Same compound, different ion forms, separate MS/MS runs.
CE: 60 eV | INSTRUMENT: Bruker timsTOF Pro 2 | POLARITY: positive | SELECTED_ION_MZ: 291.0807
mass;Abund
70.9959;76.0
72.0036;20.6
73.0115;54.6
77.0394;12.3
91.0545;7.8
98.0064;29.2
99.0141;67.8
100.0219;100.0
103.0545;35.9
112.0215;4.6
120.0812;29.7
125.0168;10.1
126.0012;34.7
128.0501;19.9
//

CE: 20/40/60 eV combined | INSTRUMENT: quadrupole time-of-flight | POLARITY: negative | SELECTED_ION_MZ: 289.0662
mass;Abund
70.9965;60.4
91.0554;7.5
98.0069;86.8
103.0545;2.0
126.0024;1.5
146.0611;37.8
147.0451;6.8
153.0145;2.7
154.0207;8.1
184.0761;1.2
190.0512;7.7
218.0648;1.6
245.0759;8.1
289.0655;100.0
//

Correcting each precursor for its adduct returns 290.0734 from 291.0807 as [M+H]+, 290.0735 from 289.0662 as [M-H]-.
Question: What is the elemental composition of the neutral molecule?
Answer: C14H14N2O3S
Question: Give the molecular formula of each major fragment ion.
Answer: from the [M+H]+ precursor, 126.0012 C5H4NOS+; 120.0812 C8H10N+; 103.0545 C8H7+; 100.0219 C4H6NS+; 99.0141 C4H5NS+
Question: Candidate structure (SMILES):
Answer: Cc1ncsc1C(=O)NC(Cc1ccccc1)C(=O)O
